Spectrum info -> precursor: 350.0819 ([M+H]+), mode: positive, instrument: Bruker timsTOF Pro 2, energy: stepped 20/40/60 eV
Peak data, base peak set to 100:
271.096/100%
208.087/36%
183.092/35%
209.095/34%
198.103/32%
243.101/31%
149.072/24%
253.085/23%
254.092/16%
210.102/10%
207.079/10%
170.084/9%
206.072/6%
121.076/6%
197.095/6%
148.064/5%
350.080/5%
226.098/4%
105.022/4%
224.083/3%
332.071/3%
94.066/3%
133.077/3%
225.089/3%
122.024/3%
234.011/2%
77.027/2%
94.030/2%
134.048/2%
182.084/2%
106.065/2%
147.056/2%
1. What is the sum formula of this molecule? C15H15N3O5S
2. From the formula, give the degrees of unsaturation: 10
3. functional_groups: carboxylic acid, amide, aniline nitrogen, sulfonamide, benzene ring, pyridine
4. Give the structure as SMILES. Cc1ccc(NS(C)(=O)=O)c(NC(=O)c2cccc(C(=O)O)n2)c1
5. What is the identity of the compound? 6-[(2-methanesulfonamido-5-methylphenyl)carbamoyl]pyridine-2-carboxylic acid
